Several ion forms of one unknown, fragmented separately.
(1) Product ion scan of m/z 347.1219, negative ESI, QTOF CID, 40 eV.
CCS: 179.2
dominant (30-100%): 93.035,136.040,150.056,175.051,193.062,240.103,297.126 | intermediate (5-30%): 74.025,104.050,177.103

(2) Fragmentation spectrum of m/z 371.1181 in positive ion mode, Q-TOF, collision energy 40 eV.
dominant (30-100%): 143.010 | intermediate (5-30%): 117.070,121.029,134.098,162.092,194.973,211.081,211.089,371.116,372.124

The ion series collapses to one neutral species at 348.1292 from 347.1219 as [M-H]-; 348.1289 from 371.1181 as [M+Na]+.
Which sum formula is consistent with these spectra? C18H18F2N2O3. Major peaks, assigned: from the [M-H]- precursor, 297.126 C17H17N2O3-, 175.051 C9H7N2O2-, 150.056 C8H8NO2-, 136.040 C7H6NO2-, 93.035 C6H5O-. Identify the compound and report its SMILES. c1(CCNC(=O)CNC(=O)c2ccccc2OC(F)F)ccccc1. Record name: 2-{[2-(difluoromethoxy)phenyl]formamido}-N-(2-phenylethyl)acetamide.
